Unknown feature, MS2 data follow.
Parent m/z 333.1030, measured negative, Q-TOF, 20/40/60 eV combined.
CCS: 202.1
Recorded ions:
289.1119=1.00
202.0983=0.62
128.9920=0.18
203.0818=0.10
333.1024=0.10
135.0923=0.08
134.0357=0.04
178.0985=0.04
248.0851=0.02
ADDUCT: [M-H]-
NEUTRAL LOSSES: CO2 (carbon dioxide) to 289.1119
FORMULA: C15H18N4O3S
NAME: 2-{2-[(1-cyclopentyl-1H-pyrazol-3-yl)formamido]ethyl}-1,3-thiazole-4-carboxylic acid
SMILES: O=C(O)c1csc(CCNC(=O)c2ccn(C3CCCC3)n2)n1
